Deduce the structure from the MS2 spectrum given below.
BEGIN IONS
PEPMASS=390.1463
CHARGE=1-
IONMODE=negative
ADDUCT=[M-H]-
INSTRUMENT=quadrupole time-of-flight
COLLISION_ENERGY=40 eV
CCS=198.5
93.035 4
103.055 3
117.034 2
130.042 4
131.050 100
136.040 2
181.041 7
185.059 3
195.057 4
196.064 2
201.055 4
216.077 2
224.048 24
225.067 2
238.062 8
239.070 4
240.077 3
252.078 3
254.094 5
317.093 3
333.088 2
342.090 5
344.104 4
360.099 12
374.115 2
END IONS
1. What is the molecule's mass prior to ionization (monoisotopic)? 391.1532
2. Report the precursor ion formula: C22H20N3O4-
3. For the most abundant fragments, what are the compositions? 360.099 C20H14N3O4-, 238.062 C13H8N3O2-, 224.048 C12H6N3O2-, 181.041 C11H5N2O-, 131.050 C9H7O-
4. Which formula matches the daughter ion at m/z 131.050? C9H7O-
5. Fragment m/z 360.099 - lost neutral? C2H6
6. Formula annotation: C22H21N3O4
7. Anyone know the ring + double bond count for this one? 14
8. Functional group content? amide; methoxy; benzene ring; pyrazole
9. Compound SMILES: COc1cccc(Cn2nccc2NC(=O)C2=Cc3ccccc3OC2)c1OC
